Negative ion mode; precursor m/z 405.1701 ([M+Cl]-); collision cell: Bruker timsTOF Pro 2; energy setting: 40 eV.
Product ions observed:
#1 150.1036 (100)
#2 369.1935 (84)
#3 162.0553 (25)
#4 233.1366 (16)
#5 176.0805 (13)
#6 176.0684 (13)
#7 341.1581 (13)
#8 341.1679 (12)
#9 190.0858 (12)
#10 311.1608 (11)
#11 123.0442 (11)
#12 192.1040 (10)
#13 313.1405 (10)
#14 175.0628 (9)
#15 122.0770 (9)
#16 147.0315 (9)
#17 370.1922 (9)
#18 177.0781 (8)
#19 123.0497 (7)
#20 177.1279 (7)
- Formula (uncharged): C20H26N4O3
- Parent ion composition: C20H26ClN4O3-
- Exercise: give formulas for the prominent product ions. 369.1935 C20H25N4O3-, 192.1040 C11H14NO2-, 190.0858 C11H12NO2-, 177.0781 C8H9N4O-, 175.0628 C8H7N4O-, 162.0553 C9H8NO2-, 150.1036 C8H12N3-
- Please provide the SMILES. COc1cc(CN(C(=O)Nc2cc(C3CCC3)nn2C)C2CC2)ccc1O
- Which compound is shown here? 3-(3-cyclobutyl-1-methyl-1H-pyrazol-5-yl)-1-cyclopropyl-1-[(4-hydroxy-3-methoxyphenyl)methyl]urea
